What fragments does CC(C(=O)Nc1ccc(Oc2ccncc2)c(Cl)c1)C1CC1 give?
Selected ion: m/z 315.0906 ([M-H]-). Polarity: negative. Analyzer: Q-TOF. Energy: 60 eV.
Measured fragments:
strong (>30%): 167.986
medium (5-30%): 89.003 94.030 132.009
weak (<5%): 139.990 140.999
